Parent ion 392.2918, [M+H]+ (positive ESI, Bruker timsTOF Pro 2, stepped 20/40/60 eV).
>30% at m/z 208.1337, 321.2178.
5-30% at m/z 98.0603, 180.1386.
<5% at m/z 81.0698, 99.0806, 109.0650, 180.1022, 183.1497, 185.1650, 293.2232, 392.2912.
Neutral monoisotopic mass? 391.2835. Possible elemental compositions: C15H37N9OS (+0.9 ppm), C22H37N3O3 (+2.6 ppm), C17H38ClN7O (+4.8 ppm), C17H35F2N7O (-6.6 ppm), C22H40ClF2N (+7.1 ppm); 18 CHNOPSFCl formulas within 10 ppm. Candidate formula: C22H37N3O3. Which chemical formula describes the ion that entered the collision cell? C22H38N3O3+. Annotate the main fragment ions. 321.2178 C18H29N2O3+, 208.1337 C12H18NO2+, 185.1650 C10H21N2O+, 180.1386 C11H18NO+, 98.0603 C5H8NO+, 81.0698 C6H9+. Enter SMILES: O=C(C1CCCCC1C(=O)N1CCN(CC2CCOCC2)CC1)N1CCCC1.
